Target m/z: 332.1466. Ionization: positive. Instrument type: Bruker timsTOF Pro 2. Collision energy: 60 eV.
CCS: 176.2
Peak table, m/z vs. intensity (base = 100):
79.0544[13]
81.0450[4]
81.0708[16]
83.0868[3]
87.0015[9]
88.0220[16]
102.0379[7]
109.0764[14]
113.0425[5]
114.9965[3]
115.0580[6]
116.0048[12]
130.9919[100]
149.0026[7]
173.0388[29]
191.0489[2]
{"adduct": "[M+H]+", "formula": "C14H25N3O2S2", "smiles": "CC(C)n1cnc(S(=O)(=O)N2CCSCC2C(C)(C)C)c1", "name": "3-tert-butyl-4-{[1-(propan-2-yl)-1H-imidazol-4-yl]sulfonyl}thiomorpholine"}
